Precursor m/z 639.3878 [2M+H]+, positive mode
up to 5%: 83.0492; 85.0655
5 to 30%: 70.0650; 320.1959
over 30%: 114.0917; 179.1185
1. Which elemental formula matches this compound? C17H25N3O3
2. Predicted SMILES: CC(C)C(=O)Nc1ccc(NC(=O)CNCC2CCCO2)cc1
3. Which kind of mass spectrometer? Bruker timsTOF Pro 2
4. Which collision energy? 60 eV
5. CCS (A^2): 263.7
